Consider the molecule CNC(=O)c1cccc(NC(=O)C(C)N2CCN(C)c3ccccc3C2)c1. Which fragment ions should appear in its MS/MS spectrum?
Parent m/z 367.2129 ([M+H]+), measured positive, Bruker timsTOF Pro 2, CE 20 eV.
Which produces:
# Large, over 30%
146.097 [C10H12N+]	162.116 [C10H14N2+]	189.139 [C12H17N2+]	367.214 [C21H27N4O2+]
# Medium, 5 to 30%
134.097 [C9H12N+]	151.087 [C8H11N2O+]	222.124 [C11H16N3O2+]
# Small, up to 5%
132.081 [C9H10N+]	161.107 [C10H13N2+]	172.113 [C12H14N+]	177.139 [C11H17N2+]	260.141 [C14H18N3O2+]	262.156 [C14H20N3O2+]
CCS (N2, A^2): 190.3
